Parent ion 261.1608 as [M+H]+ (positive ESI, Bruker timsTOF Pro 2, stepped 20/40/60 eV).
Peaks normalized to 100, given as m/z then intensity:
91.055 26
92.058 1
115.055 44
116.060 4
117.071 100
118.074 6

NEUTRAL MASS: 260.1525
PRECURSOR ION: C15H21N2O2+
FRAGMENTS: 117.071 C9H9+; 115.055 C9H7+; 91.055 C7H7+
DIAGNOSTIC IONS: 91.055 = benzyl/tropylium
FORMULA: C15H20N2O2
RDBE: 7
GROUPS: amide; tertiary amine; benzene ring; morpholine
SMILES: CC1OCCN(CC=Cc2ccccc2)C1C(N)=O
NAME: (2R,3S)-2-methyl-4-(3-phenylprop-2-en-1-yl)morpholine-3-carboxamide
